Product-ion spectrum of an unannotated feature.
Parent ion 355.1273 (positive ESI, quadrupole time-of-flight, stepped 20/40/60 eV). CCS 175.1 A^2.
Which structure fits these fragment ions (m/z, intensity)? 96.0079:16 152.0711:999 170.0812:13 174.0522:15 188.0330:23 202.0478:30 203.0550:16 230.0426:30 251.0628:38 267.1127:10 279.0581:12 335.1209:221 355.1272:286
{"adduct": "[M+H]+", "neutral_mass": "354.1191", "precursor_ion": "C17H18F3N2O3+", "fragments": "335.1209 C17H17F2N2O3+; 251.0628 C12H9F2N2O2+; 152.0711 C8H10NO2+", "neutral_losses": "FH (hydrogen fluoride) to 335.1209", "formula": "C17H17F3N2O3", "rdbe": "9", "groups": "amide; benzene ring; trifluoromethyl", "name": "4-(5-tert-butyl-1,2-oxazole-3-carbonyl)-6-(trifluoromethyl)-3,4-dihydro-2H-1,4-benzoxazine", "smiles": "CC(C)(C)c1cc(C(=O)N2CCOc3ccc(C(F)(F)F)cc32)no1"}
